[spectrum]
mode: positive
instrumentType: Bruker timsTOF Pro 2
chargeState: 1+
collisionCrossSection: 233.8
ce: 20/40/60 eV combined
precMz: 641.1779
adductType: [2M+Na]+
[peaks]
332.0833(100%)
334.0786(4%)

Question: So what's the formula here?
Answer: C17H15N3OS
Question: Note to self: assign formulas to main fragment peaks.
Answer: 332.0833 C17H15N3NaOS+
